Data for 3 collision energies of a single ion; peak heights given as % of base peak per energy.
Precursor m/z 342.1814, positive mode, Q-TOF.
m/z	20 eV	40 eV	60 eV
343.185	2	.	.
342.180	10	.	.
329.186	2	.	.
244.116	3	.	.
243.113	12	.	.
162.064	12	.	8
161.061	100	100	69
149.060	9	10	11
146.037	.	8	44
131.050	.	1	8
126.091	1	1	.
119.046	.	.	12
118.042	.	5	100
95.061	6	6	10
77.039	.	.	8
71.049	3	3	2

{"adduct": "[M+H]+", "fragments": "161.061 C10H9O2+; 149.060 C9H9O2+", "formula": "C19H23N3O3", "smiles": "COc1ccc2oc(CNC3CCCOC3c3cnn(C)c3)cc2c1"}
